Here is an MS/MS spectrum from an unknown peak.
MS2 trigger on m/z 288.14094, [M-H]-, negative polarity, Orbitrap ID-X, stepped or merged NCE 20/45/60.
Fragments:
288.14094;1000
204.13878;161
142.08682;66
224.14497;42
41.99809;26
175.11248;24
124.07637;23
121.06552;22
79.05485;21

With [M-H]- as the ion type, we get M = 288.14094 + 1.0073 = 289.1482.
formula_candidates=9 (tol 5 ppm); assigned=C14H21F2NO3; error=-2.5 ppm; rdbe=4
Peak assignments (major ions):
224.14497 C13H19FNO-, loss of CHFO2
204.13878 C13H18NO-, loss of CH2F2O2
142.08682 C7H12NO2-, loss of C7H8F2O
Substructures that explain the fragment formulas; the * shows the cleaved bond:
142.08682 *N1CCC(CC(=O)O)CC1
Which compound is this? 2-[1-(4,4-difluorocyclohexanecarbonyl)piperidin-4-yl]acetic acid, C14H21F2NO3, SMILES O=C(O)CC1CCN(C(=O)C2CCC(F)(F)CC2)CC1.
